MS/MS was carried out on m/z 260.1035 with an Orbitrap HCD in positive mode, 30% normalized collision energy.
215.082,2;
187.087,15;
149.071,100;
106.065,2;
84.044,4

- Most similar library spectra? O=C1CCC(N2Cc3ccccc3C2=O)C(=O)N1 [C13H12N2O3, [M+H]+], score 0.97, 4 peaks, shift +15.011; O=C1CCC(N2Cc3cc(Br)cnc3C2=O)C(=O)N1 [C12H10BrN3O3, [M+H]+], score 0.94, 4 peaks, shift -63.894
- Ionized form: [M+H]+
- MONOISOTOPIC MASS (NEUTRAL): 259.0957
- Give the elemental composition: C13H13N3O3
- Major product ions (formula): 187.087 C11H11N2O+; 149.071 C8H9N2O+; 84.044 C4H6NO+
- Moieties: lactam; imide; aniline nitrogen; benzene ring
- What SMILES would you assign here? Nc1ccc2c(c1)C(=O)N(C1CCC(=O)NC1=O)C2
